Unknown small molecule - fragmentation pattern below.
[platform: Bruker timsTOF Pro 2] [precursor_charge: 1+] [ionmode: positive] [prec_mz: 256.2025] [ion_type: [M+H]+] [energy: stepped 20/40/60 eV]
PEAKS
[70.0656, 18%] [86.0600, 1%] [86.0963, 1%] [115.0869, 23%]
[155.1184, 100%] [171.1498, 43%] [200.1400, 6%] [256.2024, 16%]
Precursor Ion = C13H26N3O2+
Neutral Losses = C4H8 (butene) to 200.1400
Formula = C13H25N3O2
Rdbe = 3
Groups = amide, tertiary amine
Smiles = C(C(=O)NC(C)(C)C)N(CC)CC(=O)NC1CC1
